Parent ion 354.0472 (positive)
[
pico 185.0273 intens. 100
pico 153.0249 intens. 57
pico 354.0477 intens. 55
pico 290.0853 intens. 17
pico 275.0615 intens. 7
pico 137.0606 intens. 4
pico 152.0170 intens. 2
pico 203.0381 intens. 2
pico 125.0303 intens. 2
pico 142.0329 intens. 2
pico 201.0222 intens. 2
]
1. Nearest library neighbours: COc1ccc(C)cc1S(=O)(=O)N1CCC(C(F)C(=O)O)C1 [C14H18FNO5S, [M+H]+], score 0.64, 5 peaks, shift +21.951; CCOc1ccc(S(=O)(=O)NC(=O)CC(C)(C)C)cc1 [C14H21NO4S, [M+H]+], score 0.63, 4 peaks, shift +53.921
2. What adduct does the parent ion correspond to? [M+H-CH3OH]+
3. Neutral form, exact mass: 385.0654
4. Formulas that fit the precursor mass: C10H18F3NO9S (+1.8 ppm), C16H19NO6S2 (+2.0 ppm), C13H16Cl2F3N5O (-5.9 ppm), C9H19F3N3O6PS (-5.9 ppm); 175 CHNOPSFCl formulas within 10 ppm
5. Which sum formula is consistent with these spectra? C16H19NO6S2
6. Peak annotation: 185.0273 C8H9O3S+; 153.0249 C7H7NOS+; 137.0606 C8H9O2+
7. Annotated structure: COC(=O)c1c(NS(=O)(=O)c2cc(OC)cc(OC)c2)sc(C)c1C
8. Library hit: methyl 2-(3,5-dimethoxybenzenesulfonamido)-4,5-dimethylthiophene-3-carboxylate
9. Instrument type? Bruker timsTOF Pro 2
10. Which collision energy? 20 eV
11. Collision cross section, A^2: 177.8
